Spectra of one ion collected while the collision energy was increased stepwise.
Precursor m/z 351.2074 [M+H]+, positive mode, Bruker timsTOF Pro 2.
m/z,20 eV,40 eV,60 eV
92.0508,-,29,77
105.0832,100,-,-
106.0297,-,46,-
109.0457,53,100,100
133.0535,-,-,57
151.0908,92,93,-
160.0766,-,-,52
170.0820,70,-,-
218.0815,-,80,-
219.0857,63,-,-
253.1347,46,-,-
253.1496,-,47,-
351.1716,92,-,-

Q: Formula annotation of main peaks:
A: 253.1347 C13H18FN2O2+; 170.0820 C8H12NO3+; 151.0908 C10H12F+; 109.0457 C7H6F+
Q: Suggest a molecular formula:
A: C19H27FN2O3
Q: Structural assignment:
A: CC(C)C(c1ccc(F)cc1)N(C)C(=O)CN1CCCCC(O)C1=O
Q: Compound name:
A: N-[1-(4-fluorophenyl)-2-methylpropyl]-2-(3-hydroxy-2-oxoazepan-1-yl)-N-methylacetamide
